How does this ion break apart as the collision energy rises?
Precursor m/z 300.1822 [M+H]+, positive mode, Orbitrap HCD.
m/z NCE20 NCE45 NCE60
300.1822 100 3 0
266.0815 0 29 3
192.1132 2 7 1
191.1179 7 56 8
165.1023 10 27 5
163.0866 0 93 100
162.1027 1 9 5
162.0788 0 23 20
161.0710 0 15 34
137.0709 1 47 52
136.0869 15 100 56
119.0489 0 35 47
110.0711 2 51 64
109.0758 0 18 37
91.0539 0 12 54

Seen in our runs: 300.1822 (C16H22N5O+) tops the low-energy scan, 163.0866 (C9H11N2O+) tops the high-energy scan.
FRAGMENTS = 191.1179 C11H15N2O+, 165.1023 C9H13N2O+, 163.0866 C9H11N2O+, 162.0788 C9H10N2O+, 161.0710 C9H9N2O+, 137.0709 C7H9N2O+, 136.0869 C7H10N3+, 110.0711 C5H8N3+
FORMULA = C16H21N5O
SMILES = CCOc1cccnc1N1CCN(c2cc(C)ncn2)CC1
